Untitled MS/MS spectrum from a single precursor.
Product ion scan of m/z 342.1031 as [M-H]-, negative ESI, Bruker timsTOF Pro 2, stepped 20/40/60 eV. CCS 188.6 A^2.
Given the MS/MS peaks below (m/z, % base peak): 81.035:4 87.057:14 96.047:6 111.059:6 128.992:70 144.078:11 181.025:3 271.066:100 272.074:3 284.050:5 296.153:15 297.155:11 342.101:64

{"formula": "C15H19ClFN3O3", "smiles": "CCNC(=O)NC(=O)CNC1CCOC1c1ccc(Cl)c(F)c1"}
